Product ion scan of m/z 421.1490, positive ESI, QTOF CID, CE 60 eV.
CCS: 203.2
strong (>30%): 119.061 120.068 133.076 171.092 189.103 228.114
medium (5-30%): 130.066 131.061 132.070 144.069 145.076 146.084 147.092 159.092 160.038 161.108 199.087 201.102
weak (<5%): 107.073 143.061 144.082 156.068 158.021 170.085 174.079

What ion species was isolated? [M+H]+
MONOISOTOPIC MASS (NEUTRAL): 420.1409
Which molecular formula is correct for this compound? C20H19F3N4O3
Major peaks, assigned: 133.076 C8H9N2+; 120.068 C7H8N2+; 119.061 C7H7N2+
Functional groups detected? amide, lactam, aniline nitrogen, benzene ring, aryl fluoride
Elucidated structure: O=C(CNc1ccccc1N1CCCC1=O)NCC(=O)Nc1ccc(F)c(F)c1F
